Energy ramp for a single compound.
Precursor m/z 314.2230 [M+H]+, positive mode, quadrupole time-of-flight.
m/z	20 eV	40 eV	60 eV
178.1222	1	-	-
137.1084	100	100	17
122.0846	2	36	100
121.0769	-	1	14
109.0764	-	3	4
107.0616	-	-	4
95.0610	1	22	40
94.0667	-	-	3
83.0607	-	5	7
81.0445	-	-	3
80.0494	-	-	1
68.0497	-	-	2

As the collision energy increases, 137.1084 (C8H13N2+) gives way to 122.0846 (C7H10N2+) as the dominant ion.
Give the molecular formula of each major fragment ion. 137.1084 C8H13N2+, 122.0846 C7H10N2+, 121.0769 C7H9N2+, 95.0610 C5H7N2+. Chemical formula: C19H27N3O. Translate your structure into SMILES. CC(C)(C)c1n[nH]cc1CNCC1CCOC1c1ccccc1. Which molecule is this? [(3-tert-butyl-1H-pyrazol-4-yl)methyl]({[(2S,3R)-2-phenyloxolan-3-yl]methyl})amine.
